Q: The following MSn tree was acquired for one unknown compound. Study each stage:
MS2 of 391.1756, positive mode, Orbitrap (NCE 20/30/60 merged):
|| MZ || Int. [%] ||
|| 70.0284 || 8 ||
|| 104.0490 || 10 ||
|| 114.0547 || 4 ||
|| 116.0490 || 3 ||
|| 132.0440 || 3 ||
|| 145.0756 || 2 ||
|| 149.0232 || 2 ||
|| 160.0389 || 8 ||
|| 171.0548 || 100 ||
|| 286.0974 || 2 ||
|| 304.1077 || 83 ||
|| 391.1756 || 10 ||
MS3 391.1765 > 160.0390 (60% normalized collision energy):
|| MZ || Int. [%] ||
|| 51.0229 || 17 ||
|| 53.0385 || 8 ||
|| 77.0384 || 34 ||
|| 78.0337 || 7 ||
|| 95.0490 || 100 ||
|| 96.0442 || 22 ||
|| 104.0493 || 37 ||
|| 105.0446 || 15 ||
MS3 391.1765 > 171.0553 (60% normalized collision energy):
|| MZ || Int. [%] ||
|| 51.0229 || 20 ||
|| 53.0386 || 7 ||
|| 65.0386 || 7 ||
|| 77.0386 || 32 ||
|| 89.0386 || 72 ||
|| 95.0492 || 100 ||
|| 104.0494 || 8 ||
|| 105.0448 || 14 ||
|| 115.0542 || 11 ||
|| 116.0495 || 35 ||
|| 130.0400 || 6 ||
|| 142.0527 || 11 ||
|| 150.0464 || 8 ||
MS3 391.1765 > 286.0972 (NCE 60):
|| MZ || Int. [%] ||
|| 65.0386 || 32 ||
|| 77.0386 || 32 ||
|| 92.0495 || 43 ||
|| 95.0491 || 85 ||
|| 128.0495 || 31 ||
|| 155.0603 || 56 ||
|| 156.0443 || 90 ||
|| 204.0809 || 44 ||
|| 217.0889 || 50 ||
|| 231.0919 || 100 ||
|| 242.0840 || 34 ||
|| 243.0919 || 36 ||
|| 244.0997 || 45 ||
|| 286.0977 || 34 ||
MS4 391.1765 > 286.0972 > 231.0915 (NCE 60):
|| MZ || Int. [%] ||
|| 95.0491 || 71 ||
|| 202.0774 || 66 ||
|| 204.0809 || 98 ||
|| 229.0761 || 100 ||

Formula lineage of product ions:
C22H23N4O3+ -(C13H17N3O)-> C9H6NO2+
C22H23N4O3+ -(C12H16N2O2)-> C10H7N2O+
C22H23N4O3+ -(C4H11NO2)-> C18H12N3O+ -(C2HNO)-> C16H11N2+
Ionization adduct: [M+H]+
Candidate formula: C22H22N4O3
Deduced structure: Cc1c(NC(=O)c2cnn(-c3ccccc3)c2)cccc1C(=O)N1CCOCC1
